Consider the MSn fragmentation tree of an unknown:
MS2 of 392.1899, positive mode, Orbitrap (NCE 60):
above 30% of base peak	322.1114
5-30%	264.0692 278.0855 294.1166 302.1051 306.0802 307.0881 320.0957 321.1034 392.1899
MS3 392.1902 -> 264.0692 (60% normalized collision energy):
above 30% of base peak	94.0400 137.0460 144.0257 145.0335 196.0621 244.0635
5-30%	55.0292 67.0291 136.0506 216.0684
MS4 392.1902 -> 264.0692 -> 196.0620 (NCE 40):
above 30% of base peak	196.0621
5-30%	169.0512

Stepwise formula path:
C19H24F2N5O2+ -(C8H16O)-> C11H8F2N5O+
ADDUCT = [M+H]+
FORMULA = C19H23F2N5O2
NAME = BI-D1870
SMILES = CC(C)CCN1c2nc(Nc3cc(F)c(O)c(F)c3)ncc2N(C)C(=O)C1C
